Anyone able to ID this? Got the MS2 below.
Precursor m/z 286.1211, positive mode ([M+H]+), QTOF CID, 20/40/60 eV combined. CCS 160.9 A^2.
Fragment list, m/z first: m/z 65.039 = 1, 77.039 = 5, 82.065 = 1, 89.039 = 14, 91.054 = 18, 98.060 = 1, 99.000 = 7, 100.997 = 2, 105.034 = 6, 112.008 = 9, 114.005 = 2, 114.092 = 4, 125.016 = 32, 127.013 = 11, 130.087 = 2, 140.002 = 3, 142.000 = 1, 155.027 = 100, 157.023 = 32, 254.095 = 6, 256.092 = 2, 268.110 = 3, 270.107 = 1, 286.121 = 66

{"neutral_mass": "285.1132", "precursor_ion": "C14H21ClNO3+", "fragments": "254.095 C13H17ClNO2+, 155.027 C8H8ClO+, 125.016 C7H6Cl+, 112.008 C6H5Cl+, 105.034 C7H5O+, 99.000 C5H4Cl+, 91.054 C7H7+, 89.039 C7H5+", "neutral_losses": "CH4O (methanol) to 254.095", "diagnostic_ions": "125.016 = chlorobenzyl; 91.054 = benzyl/tropylium; 77.039 = phenyl", "formula": "C14H20ClNO3", "rdbe": "5", "groups": "alcohol; methoxy; tertiary amine; benzene ring; pyrrolidine; aryl chloride", "smiles": "COc1ccc(Cl)c(CN2CC(OC)CC2CO)c1"}
